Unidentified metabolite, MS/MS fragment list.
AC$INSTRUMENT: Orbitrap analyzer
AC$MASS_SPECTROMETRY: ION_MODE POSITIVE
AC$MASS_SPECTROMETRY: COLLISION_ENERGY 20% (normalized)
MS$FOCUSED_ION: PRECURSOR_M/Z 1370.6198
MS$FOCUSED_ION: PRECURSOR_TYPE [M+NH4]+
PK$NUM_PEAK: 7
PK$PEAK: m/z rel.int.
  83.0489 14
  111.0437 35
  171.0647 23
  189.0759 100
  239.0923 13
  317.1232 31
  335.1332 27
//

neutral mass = 1352.5885
precursor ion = C62H100NO32+
fragments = 335.1332 C14H23O9+; 317.1232 C14H21O8+; 189.0759 C8H13O5+; 83.0489 C5H7O+
formula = C62H96O32
smiles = CC(=O)OC1C(C)OC(OC(=O)C23CCC4(C)C(=CCC5C6(C)CC(O)C(OC7OC(C(=O)O)C(O)C(O)C7O)C(C)(C(=O)O)C6CCC54C)C2CC(C)(C)CC3O)C(OC2OC(C)C(O)C(OC3OC(CO)C(O)C(O)C3O)C2O)C1OC1OC(CO)C(O)C(O)C1O
